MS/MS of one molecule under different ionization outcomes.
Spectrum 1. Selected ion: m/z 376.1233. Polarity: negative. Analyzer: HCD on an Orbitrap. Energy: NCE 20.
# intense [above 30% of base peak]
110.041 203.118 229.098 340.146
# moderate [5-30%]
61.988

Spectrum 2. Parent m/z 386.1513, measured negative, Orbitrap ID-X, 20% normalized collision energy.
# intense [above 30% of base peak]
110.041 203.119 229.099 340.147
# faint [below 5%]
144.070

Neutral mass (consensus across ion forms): 341.1539 from 376.1233 as [M+Cl]-; 341.1531 from 386.1513 as [M+HCOO]-
- Neutral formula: C19H20FN3O2
- Interpreted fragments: from the [M+HCOO]- precursor, 340.147 C19H19FN3O2-; 229.099 C13H13N2O2-; 203.119 C12H15N2O-; 110.041 C6H5FN-
- Compound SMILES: CCC(=O)N1CCc2ccc(NC(=O)Nc3ccccc3F)cc2C1
